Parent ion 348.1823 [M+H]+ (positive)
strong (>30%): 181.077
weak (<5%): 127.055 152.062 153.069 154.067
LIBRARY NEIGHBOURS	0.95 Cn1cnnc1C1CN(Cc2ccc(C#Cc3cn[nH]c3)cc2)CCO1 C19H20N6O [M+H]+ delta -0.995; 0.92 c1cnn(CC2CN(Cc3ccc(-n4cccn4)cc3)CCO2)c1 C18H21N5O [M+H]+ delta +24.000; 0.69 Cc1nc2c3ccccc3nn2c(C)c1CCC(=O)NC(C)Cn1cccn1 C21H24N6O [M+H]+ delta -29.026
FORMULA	C20H21N5O
PRECURSOR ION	C20H22N5O+
FRAGMENTS	181.077 C12H9N2+
SMILES	C(#Cc1cn[nH]c1)c1ccc(CNC2CCOC2c2ccnn2C)cc1
NAME	(2S,3S)-2-(1-methyl-1H-pyrazol-5-yl)-N-({4-[2-(1H-pyrazol-4-yl)ethynyl]phenyl}methyl)oxolan-3-amine
INSTRUMENT	Bruker timsTOF Pro 2
COLLISION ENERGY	40 eV
CCS	201.8
